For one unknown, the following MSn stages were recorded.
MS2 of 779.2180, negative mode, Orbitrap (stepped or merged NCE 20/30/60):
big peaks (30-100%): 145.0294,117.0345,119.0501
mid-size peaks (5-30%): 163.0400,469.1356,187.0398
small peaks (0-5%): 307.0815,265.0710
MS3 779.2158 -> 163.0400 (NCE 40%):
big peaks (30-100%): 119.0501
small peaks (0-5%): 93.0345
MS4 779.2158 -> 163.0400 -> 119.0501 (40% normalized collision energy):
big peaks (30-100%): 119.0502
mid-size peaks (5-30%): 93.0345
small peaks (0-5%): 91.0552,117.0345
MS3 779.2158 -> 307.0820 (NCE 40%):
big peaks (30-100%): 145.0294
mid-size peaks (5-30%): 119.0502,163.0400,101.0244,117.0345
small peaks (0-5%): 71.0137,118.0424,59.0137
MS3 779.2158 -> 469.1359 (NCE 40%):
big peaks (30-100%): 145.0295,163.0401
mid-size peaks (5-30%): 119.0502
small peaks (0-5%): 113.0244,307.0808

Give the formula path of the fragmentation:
C39H39O17- -(C30H32O14)-> C9H7O3- -(CO2)-> C8H7O-
C39H39O17- -(C24H24O10)-> C15H15O7-
C39H39O17- -(C18H14O5)-> C21H25O12-
Which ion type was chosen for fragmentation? [M-H]-
Deduce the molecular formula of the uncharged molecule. C39H40O17
Best-matching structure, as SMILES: C1(O)C(OC(=O)C=Cc2ccc(O)cc2)C(CO)OC1(CO)OC1OC(COC(=O)C=Cc2ccc(O)cc2)C(O)C(O)C1OC(=O)C=Cc1ccc(O)cc1
Name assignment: Myricadenin A
